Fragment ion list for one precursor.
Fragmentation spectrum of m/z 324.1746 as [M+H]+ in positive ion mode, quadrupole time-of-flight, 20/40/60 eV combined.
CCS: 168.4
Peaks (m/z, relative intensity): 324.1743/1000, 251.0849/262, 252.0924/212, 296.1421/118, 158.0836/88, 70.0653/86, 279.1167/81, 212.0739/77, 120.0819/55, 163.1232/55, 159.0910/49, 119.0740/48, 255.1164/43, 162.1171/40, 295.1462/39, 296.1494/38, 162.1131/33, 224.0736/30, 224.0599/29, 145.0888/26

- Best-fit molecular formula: C16H25N3O2S
- 2D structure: c1cc(S(=O)(=O)CC)ccc1N1CCN(C2CCNC2)CC1
